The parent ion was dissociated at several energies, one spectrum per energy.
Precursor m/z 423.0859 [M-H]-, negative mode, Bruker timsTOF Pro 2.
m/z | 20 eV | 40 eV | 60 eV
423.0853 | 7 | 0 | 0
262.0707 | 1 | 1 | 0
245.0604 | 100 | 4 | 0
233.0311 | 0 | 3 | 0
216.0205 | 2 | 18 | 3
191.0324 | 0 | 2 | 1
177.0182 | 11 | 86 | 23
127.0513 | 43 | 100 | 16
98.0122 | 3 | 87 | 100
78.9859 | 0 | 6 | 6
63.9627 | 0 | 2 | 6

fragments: 245.0604 C9H13N2O4S-, 216.0205 C7H8N2O4S-, 177.0182 C10H6FS-, 127.0513 C5H7N2O2-
formula: C19H21FN2O4S2
smiles: c1cc(F)ccc1-c1ccc(C(=O)N(CC)CC(=O)NC2CCS(=O)(=O)C2)s1
